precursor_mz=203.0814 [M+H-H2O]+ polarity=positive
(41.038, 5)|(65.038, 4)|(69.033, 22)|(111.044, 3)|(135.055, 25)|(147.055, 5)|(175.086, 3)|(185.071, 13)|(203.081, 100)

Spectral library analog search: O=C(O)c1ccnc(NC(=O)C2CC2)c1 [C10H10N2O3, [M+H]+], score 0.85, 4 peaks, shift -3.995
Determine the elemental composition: C11H12N2O3
What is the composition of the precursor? C11H11N2O2+
What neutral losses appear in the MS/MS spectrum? H2O (water) to 185.071
Compound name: 4-[(1,3-benzoxazol-2-yl)amino]butanoic acid
Resolved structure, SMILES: O=C(O)CCCNc1nc2ccccc2o1
Instrument: Orbitrap ID-X
Collision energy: NCE 20/45/60 merged
